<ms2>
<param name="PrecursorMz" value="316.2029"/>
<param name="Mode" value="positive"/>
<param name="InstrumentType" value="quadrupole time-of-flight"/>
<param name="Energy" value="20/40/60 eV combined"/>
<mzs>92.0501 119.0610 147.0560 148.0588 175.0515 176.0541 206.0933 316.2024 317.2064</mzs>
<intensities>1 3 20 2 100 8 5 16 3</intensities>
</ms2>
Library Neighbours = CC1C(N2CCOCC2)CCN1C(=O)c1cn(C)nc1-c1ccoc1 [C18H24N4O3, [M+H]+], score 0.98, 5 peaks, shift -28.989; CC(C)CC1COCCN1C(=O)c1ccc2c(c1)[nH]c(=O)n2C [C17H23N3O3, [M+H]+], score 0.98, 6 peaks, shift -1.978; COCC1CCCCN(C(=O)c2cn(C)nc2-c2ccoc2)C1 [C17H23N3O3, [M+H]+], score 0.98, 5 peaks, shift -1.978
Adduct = [M+H]+
Candidate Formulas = C16H30NO3P (-2.2 ppm), C18H25N3O2 (+3.0 ppm), C8H23F2N9O2 (+4.3 ppm), C13H23F2N7 (-8.5 ppm); 19 CHNOPSFCl formulas within 10 ppm
Formula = C18H25N3O2
Fragments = 206.0933 C10H12N3O2+; 175.0515 C9H7N2O2+; 147.0560 C8H7N2O+
Rdbe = 8
Smiles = CN(C(=O)c1cn(C)nc1-c1ccoc1)C1CCC(C)(C)CC1
